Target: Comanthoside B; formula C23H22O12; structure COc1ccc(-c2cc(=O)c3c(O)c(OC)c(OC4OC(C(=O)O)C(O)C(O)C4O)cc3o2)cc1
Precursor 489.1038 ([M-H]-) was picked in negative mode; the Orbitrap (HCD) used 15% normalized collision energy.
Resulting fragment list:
Ion m/z   INTENSITY Ion
-----------------------------
59.014    0.07      C2H3O2-
85.029    0.11      C4H5O2-
95.014    0.08      C5H3O2-
103.004   0.08      C3H3O4-
113.024   0.97      C5H5O3-
175.025   0.51      C6H7O6-
313.070   1.00
489.101   0.11
